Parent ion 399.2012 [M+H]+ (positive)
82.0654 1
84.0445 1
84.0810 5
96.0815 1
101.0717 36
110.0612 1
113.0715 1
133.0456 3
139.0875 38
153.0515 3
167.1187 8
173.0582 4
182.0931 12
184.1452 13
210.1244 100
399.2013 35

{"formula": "C19H25F3N4O2", "precursor_ion": "C19H26F3N4O2+", "fragments": "210.1244 C10H16N3O2+; 184.1452 C9H18N3O+; 182.0931 C8H12N3O2+; 101.0717 C4H9N2O+; 84.0810 C5H10N+", "rdbe": "8", "groups": "urea; benzene ring; piperidine; trifluoromethyl", "smiles": "O=C(NCc1ccccc1CC(F)(F)F)N1CCC(N2CCCNC2=O)CC1", "name": "4-(2-oxo-1,3-diazinan-1-yl)-N-{[2-(2,2,2-trifluoroethyl)phenyl]methyl}piperidine-1-carboxamide", "instrument": "Bruker timsTOF Pro 2", "collision_energy": "20/40/60 eV combined", "ccs": "187.5"}
